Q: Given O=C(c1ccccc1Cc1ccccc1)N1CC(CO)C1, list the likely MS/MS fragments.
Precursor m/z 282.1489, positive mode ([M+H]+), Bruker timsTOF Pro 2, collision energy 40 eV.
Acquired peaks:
strong (>30%): 91.054 [C7H7+] 146.060 [C9H8NO+] 177.070 [C14H9+] 194.073 [C14H10O+] 195.081 [C14H11O+]
medium (5-30%): 116.050 [C8H6N+] 119.050 [C8H7O+] 134.060 [C8H8NO+] 152.062 165.070 [C13H9+] 166.078 [C13H10+] 167.086 [C13H11+] 176.062 [C14H8+] 204.103 [C12H14NO2+]
weak (<5%): 118.066 [C8H8N+] 128.050 [C9H6N+]
